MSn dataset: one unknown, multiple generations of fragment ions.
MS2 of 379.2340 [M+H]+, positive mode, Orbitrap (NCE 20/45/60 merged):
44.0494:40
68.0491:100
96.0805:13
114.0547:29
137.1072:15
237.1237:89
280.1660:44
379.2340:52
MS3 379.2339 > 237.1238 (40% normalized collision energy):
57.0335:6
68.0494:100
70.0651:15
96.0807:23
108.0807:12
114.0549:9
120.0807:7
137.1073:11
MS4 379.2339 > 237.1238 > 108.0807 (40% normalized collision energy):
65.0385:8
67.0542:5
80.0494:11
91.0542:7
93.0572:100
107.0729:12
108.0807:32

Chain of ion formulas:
C19H31N4O4+ -(C7H14N2O)-> C12H17N2O3+ -(C5H7NO3)-> C7H10N+
1. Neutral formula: C19H30N4O4
2. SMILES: CCC(=O)N1CC2OC(=O)N(C3CCN(CC(=O)N(C)C4CC4)CC3)C2C1
